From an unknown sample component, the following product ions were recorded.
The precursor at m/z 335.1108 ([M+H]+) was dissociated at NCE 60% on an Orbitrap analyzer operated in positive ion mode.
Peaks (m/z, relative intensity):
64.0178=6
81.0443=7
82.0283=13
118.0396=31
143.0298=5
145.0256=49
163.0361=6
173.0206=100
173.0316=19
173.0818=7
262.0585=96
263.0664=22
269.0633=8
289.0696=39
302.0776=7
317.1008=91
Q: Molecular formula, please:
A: C16H13F3N4O
Q: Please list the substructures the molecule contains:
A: amide; benzene ring; pyridine; trifluoromethyl
Q: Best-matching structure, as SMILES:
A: CCc1nc2c(NC(=O)c3ccc(C(F)(F)F)cc3)cccn2n1
Q: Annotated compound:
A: N-{2-ETHYL-[1,2,4]TRIAZOLO[1,5-A]PYRIDIN-8-YL}-4-(TRIFLUOROMETHYL)BENZAMIDE
